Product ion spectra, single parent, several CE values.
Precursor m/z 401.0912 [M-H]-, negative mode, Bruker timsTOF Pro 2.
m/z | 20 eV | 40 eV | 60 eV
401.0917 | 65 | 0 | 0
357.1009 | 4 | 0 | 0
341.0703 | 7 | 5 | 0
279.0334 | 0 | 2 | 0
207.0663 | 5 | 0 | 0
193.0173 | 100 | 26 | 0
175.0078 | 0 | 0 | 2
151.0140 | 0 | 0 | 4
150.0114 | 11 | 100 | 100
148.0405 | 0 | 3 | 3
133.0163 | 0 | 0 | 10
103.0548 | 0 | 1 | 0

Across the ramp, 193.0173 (C9H6ClN2O-) is the base peak at the low end and 150.0114 (C8H5ClN-) at the high end.
- Neutral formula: C20H19ClN2O5
- Propose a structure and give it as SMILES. COc1ccc(C(CC(=O)O)NC(=O)c2[nH]c3ccccc3c2Cl)cc1OC
